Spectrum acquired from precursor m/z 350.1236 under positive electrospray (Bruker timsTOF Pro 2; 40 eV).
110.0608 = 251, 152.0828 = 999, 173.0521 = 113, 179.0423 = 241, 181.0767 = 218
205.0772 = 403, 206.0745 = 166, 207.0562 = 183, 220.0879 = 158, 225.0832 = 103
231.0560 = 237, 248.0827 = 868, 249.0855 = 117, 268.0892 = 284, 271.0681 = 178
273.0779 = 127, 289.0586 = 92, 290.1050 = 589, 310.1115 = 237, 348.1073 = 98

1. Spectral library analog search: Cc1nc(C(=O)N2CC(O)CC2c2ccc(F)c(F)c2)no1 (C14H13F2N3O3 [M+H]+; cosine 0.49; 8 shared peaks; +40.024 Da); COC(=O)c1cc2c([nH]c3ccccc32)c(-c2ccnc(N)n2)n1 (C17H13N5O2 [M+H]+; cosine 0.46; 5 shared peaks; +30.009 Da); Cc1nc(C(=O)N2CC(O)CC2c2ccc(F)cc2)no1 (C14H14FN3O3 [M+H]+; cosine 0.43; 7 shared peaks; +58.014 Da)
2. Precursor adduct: [M+H]+
3. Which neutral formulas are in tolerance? C11H26ClFN3O2PS (+2.1 ppm), C16H14F3N5O (+3.7 ppm), C9H22F2N5O3PS (+4.1 ppm); 77 CHNOPSFCl formulas within 10 ppm
4. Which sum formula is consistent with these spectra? C16H14F3N5O
5. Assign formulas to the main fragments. 310.1115 C16H13FN5O+; 290.1050 C16H12N5O+; 289.0586 C15H8F3N2O+; 248.0827 C15H10N3O+; 152.0828 C7H10N3O+
6. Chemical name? 3-[3-(2-amino-6-hydroxypyrimidin-4-yl)pyrrolidin-1-yl]-4-(trifluoromethyl)benzonitrile
7. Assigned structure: N#Cc1ccc(C(F)(F)F)c(N2CCC(c3cc(O)nc(N)n3)C2)c1
